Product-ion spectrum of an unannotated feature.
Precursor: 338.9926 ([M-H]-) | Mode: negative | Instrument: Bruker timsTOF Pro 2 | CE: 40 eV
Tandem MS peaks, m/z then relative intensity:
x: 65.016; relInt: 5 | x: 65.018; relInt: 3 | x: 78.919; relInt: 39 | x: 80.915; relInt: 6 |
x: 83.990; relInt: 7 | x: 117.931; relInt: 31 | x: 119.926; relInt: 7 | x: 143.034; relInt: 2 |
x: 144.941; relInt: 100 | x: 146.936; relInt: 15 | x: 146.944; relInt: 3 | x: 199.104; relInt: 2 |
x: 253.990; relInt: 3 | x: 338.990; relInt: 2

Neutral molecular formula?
C12H13BrN4OS
List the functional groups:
amide, pyrazole, thiazole, aryl bromide
Elucidated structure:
O=C(NC1(c2nccs2)CCCC1)c1[nH]ncc1Br
